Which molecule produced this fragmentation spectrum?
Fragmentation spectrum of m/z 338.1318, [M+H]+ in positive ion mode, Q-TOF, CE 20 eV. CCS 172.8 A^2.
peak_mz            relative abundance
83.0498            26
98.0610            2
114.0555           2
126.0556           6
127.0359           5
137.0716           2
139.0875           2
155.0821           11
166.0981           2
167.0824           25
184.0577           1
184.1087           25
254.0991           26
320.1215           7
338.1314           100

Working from [M+H]+: M = 338.1318 - 1.0073 = 337.1245 Da.
Mass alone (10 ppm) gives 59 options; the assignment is C16H17F2N3O3, error +2.2 ppm, RDBE 9.
What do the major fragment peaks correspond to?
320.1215 C16H16F2N3O2+, loss of water (H2O)
254.0991 C13H14F2NO2+, loss of C3H4N2O
155.0821 C7H11N2O2+, loss of C9H7F2NO
127.0359 C7H5F2+, loss of C9H13N3O3
83.0498 C5H7O+, loss of C11H11F2N3O2
Portions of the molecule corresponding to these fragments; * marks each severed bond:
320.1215 *CCC(CNC(=O)Cc1cccc(F)c1F)C(*)c1nc(C)no1
254.0991 *C1OCCC1CNC(=O)Cc1cccc(F)c1F
155.0821 *C1CCOC1c1nc(C)no1
127.0359 *Cc1cccc(F)c1F
Identity: 2-(2,3-difluorophenyl)-N-{[(2S,3S)-2-(3-methyl-1,2,4-oxadiazol-5-yl)oxolan-3-yl]methyl}acetamide, C16H17F2N3O3, structure Cc1noc(C2OCCC2CNC(=O)Cc2cccc(F)c2F)n1.
